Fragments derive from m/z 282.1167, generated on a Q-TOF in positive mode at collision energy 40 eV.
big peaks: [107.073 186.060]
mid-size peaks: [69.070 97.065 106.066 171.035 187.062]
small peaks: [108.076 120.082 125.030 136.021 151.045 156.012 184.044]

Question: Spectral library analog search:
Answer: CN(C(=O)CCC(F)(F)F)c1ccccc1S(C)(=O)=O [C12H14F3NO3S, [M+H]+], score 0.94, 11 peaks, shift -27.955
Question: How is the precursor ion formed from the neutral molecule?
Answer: [M+H]+
Question: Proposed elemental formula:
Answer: C14H19NO3S
Question: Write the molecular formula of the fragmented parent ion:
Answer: C14H20NO3S+
Question: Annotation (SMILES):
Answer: O=S(C)(=O)c1ccccc1N(C)C(=O)C1CCCC1
Question: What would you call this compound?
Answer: N-(2-methanesulfonylphenyl)-N-methylcyclopentanecarboxamide
